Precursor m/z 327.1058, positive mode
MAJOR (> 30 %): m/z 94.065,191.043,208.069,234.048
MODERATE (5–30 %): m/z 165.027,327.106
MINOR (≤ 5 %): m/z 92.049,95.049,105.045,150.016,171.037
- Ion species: [M+H]+
- Possible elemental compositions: C12H10N10O2 (-0.9 ppm), C14H13F3N4O2 (-1.6 ppm), C9H19FN6O2S2 (-3.0 ppm), C15H17F2N2O2P (-3.2 ppm); 33 CHNOPSFCl formulas within 5 ppm
- what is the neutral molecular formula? C14H13F3N4O2
- SMILES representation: O=C(NCCn1nc(C(F)(F)F)ccc1=O)Nc1ccccc1
- MS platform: Orbitrap ID-X
- Energy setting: merged NCE 15/20/60
